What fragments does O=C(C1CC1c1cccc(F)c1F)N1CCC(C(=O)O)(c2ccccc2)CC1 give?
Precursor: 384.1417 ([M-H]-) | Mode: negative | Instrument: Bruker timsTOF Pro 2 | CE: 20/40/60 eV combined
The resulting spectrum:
113.0214 6 C6H3F2-
132.0383 4 C9H5F-
133.0459 10 C9H6F-
172.0766 10 C11H10NO-
175.0437 10 C10H6FNO-
179.0311 12 C10H5F2O-
190.0668 7
200.1078 13 C13H14NO-
292.1140 7 C19H15FNO-
320.1458 100 C21H19FNO-
340.1514 28 C21H20F2NO-
